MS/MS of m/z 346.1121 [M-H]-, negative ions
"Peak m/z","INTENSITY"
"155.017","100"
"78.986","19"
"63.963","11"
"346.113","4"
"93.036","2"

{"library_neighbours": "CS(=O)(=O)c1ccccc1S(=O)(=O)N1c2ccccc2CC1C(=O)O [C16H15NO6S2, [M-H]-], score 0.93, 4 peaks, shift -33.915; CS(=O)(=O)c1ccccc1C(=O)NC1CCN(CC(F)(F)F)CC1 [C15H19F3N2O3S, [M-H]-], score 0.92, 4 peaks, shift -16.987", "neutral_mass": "347.1191", "candidate_formulas": "C16H15F2N5O2 (0.0 ppm), C18H21NO4S (+0.7 ppm), C11H15F6N5O (+3.7 ppm), C14H20F2N3O3P (-4.8 ppm), C16H18FN5OS (-6.4 ppm); 69 CHNOPSFCl formulas within 10 ppm", "formula": "C18H21NO4S", "precursor_ion": "C18H20NO4S-", "groups": "amide, sulfone, benzene ring", "name": "N-[1-(4-ethoxyphenyl)ethyl]-2-methanesulfonylbenzamide", "smiles": "CCOc1ccc(C(C)NC(=O)c2ccccc2S(C)(=O)=O)cc1", "instrument": "Bruker timsTOF Pro 2", "collision_energy": "stepped 20/40/60 eV", "ccs": "187.6"}
